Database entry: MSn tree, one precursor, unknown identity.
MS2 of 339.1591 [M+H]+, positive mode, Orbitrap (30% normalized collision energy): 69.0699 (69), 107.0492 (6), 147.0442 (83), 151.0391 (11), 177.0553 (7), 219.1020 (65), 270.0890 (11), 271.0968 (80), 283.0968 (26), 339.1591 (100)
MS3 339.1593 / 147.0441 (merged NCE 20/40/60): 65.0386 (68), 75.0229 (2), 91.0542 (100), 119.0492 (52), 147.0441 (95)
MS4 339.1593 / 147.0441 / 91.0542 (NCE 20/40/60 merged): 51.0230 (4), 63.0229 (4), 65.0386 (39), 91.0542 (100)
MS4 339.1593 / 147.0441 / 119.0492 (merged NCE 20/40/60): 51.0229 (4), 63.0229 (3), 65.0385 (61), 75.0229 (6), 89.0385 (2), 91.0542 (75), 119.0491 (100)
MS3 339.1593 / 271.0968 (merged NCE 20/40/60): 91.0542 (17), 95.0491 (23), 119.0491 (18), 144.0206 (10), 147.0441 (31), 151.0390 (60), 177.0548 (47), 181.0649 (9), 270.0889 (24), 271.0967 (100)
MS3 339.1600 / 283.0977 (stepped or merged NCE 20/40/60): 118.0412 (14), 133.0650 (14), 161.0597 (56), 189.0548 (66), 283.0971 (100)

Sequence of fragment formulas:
C21H23O4+, minus C12H16O2 gives C9H7O2+, minus C2O2 gives C7H7+
C21H23O4+, minus C12H16O2 gives C9H7O2+, minus CO gives C8H7O+
C21H23O4+, minus C5H8 gives C16H15O4+
C21H23O4+, minus C4H8 gives C17H15O4+
Suggest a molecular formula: C21H22O4. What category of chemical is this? Phenylpropanoids and polyketides > Flavonoids > Flavans. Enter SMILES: COc1cc2c(cc1CC=C(C)C)C(=O)CC(c1ccc(O)cc1)O2. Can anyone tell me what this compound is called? Bavachinin. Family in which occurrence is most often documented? Fabaceae.
